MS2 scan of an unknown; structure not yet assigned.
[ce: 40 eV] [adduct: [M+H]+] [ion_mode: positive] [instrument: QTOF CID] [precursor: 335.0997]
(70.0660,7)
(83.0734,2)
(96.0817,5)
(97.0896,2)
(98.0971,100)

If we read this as [M+H]+, the neutral should be 335.0997 - 1.0073 = 334.0924 Da.
Formula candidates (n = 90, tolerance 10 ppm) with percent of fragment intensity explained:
C11H15FN4O7 -0.2 ppm, 100%
C7H11F5N8O2 -0.3 ppm, 100%
C14H20ClFN2O2S +1.9 ppm, 100%
C14H14N4O6 +3.3 ppm, 100%
C9H16Cl2N10 -3.7 ppm, 100%
Fragment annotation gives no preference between C14H20ClFN2O2S and C14H14N4O6; C14H20ClFN2O2S is the formula (+1.9 ppm, RDBE 5).
Explaining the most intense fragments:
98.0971 C6H12N+, loss of C8H9ClFNO2S
96.0817 C6H10N+, loss of C8H11ClFNO2S
70.0660 C4H8N+, loss of C10H13ClFNO2S
Bond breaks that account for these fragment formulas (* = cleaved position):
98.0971 *C1CCN(C)CC1
96.0817 *C1CCN(C)CC1
Everything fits CCN(C1CCN(C)CC1)S(=O)(=O)c1cc(F)cc(Cl)c1, a C14H20ClFN2O2S molecule.
